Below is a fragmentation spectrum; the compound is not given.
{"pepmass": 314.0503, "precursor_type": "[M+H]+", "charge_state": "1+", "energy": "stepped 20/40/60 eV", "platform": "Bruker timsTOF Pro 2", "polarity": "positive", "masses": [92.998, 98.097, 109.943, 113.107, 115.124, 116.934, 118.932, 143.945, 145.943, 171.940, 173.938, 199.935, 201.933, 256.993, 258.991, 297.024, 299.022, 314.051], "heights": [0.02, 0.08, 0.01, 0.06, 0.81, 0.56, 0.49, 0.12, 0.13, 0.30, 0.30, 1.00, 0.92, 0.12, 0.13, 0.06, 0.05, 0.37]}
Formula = C12H16BrN3O2
Name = 3-bromo-5-(3,5-dimethylpiperazine-1-carbonyl)-1,2-dihydropyridin-2-one
Smiles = CC1CN(C(=O)c2c[nH]c(=O)c(Br)c2)CC(C)N1
